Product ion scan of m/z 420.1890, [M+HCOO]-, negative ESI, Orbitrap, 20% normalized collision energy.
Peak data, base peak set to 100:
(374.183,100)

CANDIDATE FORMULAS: C18H25N5O4 (+0.4 ppm), C11H31ClN7O3P (-1.7 ppm), C13H26ClN9O2 (+2.7 ppm), C14H32F2N3O2PS (-3.4 ppm), C17H29NO8 (+3.9 ppm); 30 CHNOPSFCl formulas within 5 ppm
FORMULA: C18H25N5O4
FRAGMENTS: 374.183 C18H24N5O4-
SMILES: c1(OC)ccc(NC(=O)C2CCNC(=O)C2)c(N2CCN(C(C)=O)CC2)n1
